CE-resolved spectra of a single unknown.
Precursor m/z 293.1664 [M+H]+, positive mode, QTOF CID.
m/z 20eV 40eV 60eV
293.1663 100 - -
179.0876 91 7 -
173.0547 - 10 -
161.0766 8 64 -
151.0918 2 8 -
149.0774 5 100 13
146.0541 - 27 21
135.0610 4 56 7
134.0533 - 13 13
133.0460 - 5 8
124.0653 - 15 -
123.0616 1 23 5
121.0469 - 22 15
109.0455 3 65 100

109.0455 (C7H6F+) becomes the base peak at high energy, while 293.1663 (C16H22FN2O2+) holds that role at low energy.
Q: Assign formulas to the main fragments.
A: 179.0876 C11H12FO+; 161.0766 C11H10F+; 149.0774 C10H10F+; 146.0541 C10H7F+; 135.0610 C9H8F+; 134.0533 C9H7F+; 123.0616 C8H8F+; 121.0469 C8H6F+
Q: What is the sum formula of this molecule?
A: C16H21FN2O2
Q: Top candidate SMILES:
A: NC1CCN(C(=O)C2(c3cccc(F)c3)CCOCC2)C1
